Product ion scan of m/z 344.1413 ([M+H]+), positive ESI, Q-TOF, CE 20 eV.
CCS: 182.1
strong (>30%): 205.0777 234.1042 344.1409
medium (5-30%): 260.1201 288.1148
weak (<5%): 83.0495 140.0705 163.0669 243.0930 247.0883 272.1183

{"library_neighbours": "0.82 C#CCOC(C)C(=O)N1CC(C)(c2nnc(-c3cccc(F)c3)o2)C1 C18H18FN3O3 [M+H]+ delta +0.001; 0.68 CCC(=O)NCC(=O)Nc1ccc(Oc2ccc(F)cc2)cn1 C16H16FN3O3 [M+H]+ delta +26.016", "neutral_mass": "343.1332", "formula": "C18H18FN3O3", "precursor_ion": "C18H19FN3O3+", "smiles": "c1(-c2ccccc2F)nnc(C2(C)CN(C(=O)C(C)OCC#C)C2)o1"}
